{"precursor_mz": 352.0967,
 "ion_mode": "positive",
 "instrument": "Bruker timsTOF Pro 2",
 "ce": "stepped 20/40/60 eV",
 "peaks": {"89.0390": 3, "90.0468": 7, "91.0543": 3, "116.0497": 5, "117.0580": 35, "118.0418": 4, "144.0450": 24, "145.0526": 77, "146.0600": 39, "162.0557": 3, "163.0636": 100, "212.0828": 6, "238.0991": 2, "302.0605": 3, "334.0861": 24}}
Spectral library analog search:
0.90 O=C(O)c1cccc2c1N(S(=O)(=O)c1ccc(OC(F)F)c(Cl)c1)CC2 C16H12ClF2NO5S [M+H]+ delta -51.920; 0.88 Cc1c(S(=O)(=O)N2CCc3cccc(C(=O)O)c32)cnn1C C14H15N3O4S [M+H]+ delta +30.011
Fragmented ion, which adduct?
[M+H]+
Monoisotopic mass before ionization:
351.0889
Possible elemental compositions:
C15H17N3O5S (+1.5 ppm), C9H15F5N5O2P (+3.1 ppm), C12H24ClF2NO2S2 (-3.1 ppm), C14H20Cl2FN3O2 (-6.4 ppm); 102 CHNOPSFCl formulas within 10 ppm
Deduce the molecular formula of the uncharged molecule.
C15H17N3O5S
Which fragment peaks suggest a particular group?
91.0543 = benzyl/tropylium
Which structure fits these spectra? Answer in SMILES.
COCCn1cc(S(=O)(=O)N2CCc3cccc(C(=O)O)c32)cn1
